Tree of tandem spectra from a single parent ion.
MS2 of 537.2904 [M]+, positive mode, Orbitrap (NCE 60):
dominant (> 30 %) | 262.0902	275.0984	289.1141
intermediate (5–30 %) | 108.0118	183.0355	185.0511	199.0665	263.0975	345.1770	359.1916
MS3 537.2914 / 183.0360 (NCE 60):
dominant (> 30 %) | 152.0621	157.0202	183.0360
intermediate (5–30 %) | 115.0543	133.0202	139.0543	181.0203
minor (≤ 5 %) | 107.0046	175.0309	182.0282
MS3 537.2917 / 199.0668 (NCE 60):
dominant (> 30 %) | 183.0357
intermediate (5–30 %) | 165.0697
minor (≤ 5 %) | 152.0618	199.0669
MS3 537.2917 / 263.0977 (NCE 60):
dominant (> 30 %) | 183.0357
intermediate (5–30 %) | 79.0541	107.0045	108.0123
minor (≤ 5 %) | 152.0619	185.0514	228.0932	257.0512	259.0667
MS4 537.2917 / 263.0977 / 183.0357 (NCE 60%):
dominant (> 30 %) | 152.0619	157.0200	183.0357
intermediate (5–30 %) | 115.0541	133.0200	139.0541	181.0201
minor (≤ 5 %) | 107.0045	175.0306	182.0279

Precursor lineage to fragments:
C36H42O2P+, minus C24H34O2 gives C12H8P+
C36H42O2P+, minus C23H30O2 gives C13H12P+
C36H42O2P+, minus C18H26O2 gives C18H16P+, minus C6H8 gives C12H8P+
1. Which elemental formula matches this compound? C36H42O2P+
2. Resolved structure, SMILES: CC1=C(C)C(=O)C(CCCCCCCCCC[P+](c2ccccc2)(c2ccccc2)c2ccccc2)=CC1=O
3. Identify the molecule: SKQ-1 ion
